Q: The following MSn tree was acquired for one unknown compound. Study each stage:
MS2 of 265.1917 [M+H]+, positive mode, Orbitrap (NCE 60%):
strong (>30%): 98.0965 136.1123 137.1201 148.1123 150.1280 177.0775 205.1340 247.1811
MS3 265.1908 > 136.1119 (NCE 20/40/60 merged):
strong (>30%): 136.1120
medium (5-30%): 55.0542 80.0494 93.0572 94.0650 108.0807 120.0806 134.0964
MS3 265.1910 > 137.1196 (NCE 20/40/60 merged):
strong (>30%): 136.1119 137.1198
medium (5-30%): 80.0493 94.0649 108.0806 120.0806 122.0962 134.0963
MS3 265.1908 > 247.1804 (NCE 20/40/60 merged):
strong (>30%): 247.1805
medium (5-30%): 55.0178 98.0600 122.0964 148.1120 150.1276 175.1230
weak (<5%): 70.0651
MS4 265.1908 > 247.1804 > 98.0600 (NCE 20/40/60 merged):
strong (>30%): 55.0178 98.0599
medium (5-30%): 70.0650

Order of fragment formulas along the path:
C15H25N2O2+ -(C6H11NO2)-> C9H14N+
C15H25N2O2+ -(C6H10NO2)-> C9H15N+
C15H25N2O2+ -(H2O)-> C15H23N2O+ -(C10H15N)-> C5H8NO+
{"formula": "C15H24N2O2", "class": "Matrine alkaloids", "np_class": "Alkaloids / Lysine alkaloids", "smiles": "O=C1CCCC2C3CCC[N+]4([O-])CCCC(CN12)C34", "name": "Oxymatrine", "main_genus": "Sophora"}
